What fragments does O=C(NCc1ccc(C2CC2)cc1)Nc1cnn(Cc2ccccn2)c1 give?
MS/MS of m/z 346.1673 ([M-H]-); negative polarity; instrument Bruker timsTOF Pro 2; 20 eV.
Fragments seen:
- 81.034:0.78
- 144.082:0.20 [C10H10N-]
- 172.076:0.08 [C11H10NO-]
- 173.084:1.00 [C9H9N4-]
- 199.061:0.07 [C10H7N4O-]
- 346.166:0.29 [C20H20N5O-]
Collision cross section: 200.7
